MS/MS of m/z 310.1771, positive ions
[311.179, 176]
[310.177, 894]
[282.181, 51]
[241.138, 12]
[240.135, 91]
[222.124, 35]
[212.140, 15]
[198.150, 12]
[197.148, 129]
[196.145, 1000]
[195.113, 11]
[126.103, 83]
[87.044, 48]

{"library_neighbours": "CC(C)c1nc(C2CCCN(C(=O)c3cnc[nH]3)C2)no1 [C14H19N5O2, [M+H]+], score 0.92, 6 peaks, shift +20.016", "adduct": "[M+H]+", "neutral_mass": "309.1689", "candidate_formulas": "C15H29ClFNS (+1.6 ppm), C15H23N3O4 (+3.1 ppm), C9H24N7O3P (+6.5 ppm); 21 CHNOPSFCl formulas within 10 ppm", "formula": "C15H23N3O4", "fragments": "282.181 C14H24N3O3+, 240.135 C11H18N3O3+, 196.145 C10H18N3O+, 126.103 C6H12N3+, 87.044 C4H7O2+", "name": "1-(1,4-dioxane-2-carbonyl)-3-[5-(propan-2-yl)-1,2,4-oxadiazol-3-yl]piperidine", "smiles": "CC(C)c1nc(C2CCCN(C(=O)C3COCCO3)C2)no1", "instrument": "Bruker timsTOF Pro 2", "collision_energy": "20 eV", "ccs": "170.6"}
